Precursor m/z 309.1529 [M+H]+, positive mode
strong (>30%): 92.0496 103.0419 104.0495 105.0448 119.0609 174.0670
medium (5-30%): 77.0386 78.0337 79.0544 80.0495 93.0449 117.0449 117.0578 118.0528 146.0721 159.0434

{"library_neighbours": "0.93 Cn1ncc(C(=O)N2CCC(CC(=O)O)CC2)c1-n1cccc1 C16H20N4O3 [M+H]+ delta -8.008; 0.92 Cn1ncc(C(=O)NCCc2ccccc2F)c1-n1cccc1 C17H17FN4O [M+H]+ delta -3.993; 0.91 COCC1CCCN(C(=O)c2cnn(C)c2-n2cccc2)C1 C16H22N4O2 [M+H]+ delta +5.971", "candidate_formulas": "C15H18F2N4O (+2.5 ppm), C9H20N6O6 (+3.9 ppm), C18H17FN4 (+6.2 ppm); 27 CHNOPSFCl formulas within 10 ppm", "formula": "C15H18F2N4O", "precursor_ion": "C15H19F2N4O+", "fragments": "174.0670 C9H8N3O+, 159.0434 C8H5N3O+, 92.0496 C6H6N+", "smiles": "Cn1ncc(C(=O)NC2CCC(F)(F)CC2)c1-n1cccc1", "instrument": "Bruker timsTOF Pro 2", "collision_energy": "60 eV", "ccs": "170.2"}
